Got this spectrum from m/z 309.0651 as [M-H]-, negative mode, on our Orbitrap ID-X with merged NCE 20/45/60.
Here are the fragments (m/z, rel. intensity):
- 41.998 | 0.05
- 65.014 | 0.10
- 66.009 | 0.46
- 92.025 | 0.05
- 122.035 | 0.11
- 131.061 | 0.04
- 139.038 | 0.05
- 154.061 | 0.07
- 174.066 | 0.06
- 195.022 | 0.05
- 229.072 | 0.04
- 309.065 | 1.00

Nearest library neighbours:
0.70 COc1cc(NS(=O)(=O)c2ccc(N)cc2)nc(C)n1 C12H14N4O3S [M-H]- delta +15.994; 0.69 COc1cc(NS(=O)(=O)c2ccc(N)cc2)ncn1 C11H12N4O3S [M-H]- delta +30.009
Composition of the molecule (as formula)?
C12H14N4O4S
Annotate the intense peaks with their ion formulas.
154.061 C6H8N3O2-, 139.038 C5H5N3O2-, 122.035 C5H4N3O-, 92.025 C4H2N3-
Name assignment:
sulfadimethoxine
Structure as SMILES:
COc1cc(NS(=O)(=O)c2ccc(N)cc2)nc(OC)n1
